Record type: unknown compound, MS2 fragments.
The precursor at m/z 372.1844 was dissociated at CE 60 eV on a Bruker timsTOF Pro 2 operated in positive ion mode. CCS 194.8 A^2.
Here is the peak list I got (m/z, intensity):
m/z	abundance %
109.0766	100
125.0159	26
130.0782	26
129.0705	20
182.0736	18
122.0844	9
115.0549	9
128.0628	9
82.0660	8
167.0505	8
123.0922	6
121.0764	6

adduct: [M+H]+
formula: C21H26ClN3O
smiles: Cc1nn(CC2CC2)c(C)c1CC(=O)NC1(c2ccc(Cl)cc2)CC1C
